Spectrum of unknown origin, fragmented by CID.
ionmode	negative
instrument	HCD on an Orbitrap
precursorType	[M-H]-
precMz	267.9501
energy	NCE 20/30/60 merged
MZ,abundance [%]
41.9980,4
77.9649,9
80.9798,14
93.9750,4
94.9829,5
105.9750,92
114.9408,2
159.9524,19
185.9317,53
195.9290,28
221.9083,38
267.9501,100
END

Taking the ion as [M-H]-, the neutral mass is 267.9501 + 1.0073 = 268.9574 Da.
Accurate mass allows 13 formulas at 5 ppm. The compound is C7H8ClNO4S2 (-3.5 ppm, 4 rings plus double bonds).
Fragment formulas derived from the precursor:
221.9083 C5HClNO3S2-, loss of ethanol (C2H6O)
195.9290 C4H3ClNO2S2-, loss of C3H4O2
185.9317 C5NO3S2-, loss of C2H7ClO
159.9524 C4H2NO2S2-, loss of C3H5ClO2
80.9798 C4HS-, loss of C3H6ClNO4S
77.9649 NO2S-, loss of C7H7ClO2S
41.9980 CNO-, loss of C6H7ClO3S2; cyanate
Bond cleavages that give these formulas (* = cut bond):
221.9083 *C(=O)NS(=O)(=O)c1ccc(Cl)s1
195.9290 *NS(=O)(=O)c1ccc(Cl)s1
185.9317 *C(=O)NS(=O)(=O)c1ccc(*)s1
159.9524 *NS(=O)(=O)c1ccc(*)s1
Match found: C7H8ClNO4S2 / C(C)OC(=O)NS(=O)(=O)c1ccc(Cl)s1
